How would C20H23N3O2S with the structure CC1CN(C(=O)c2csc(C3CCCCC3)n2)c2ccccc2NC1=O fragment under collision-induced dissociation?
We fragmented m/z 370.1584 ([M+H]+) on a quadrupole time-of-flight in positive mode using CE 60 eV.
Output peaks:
m/z  intensidade  atribuição
83.0863  9  C6H11+
83.9909  9  C3H2NS+
91.0550  22
92.0542  6
97.0111  8
111.9857  9  C4H2NOS+
125.0424  19
131.0610  20  C8H7N2+
143.0610  7  C9H7N2+
159.0917  6  C10H11N2+
166.0689  9  C9H12NS+
175.0329  29  C9H7N2S+
187.0328  6  C10H7N2S+
194.0637  100  C10H12NOS+
212.0747  5
284.1224  13  C16H18N3S+
